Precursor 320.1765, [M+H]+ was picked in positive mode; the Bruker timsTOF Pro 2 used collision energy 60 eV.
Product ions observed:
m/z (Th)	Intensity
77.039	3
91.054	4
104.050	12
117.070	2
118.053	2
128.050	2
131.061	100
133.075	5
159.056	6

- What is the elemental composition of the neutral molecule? C20H21N3O
- Structure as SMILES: CC1CC(c2ccccc2)CN1C(=O)Cc1c[nH]c2ncccc12
- Name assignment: 1-(2-methyl-4-phenylpyrrolidin-1-yl)-2-{1H-pyrrolo[2,3-b]pyridin-3-yl}ethan-1-one
